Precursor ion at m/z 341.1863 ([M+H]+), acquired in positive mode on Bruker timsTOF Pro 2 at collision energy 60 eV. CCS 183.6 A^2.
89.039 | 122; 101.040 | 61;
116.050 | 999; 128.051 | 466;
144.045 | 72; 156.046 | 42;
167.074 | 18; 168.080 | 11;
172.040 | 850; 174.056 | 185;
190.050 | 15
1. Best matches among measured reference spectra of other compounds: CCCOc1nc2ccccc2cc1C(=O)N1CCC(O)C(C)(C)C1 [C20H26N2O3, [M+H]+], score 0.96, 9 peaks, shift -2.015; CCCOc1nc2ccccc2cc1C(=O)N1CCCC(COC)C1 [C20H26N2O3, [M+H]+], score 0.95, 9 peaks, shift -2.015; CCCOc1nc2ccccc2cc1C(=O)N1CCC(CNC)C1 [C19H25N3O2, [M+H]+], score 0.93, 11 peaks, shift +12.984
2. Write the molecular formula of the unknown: C20H24N2O3
3. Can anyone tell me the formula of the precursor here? C20H25N2O3+
4. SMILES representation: C1COC2CCN(C(=O)c3cc4ccccc4nc3OCCC)CC12
5. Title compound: rac-3-[(3aR,7aS)-octahydrofuro[3,2-c]pyridine-5-carbonyl]-2-propoxyquinoline
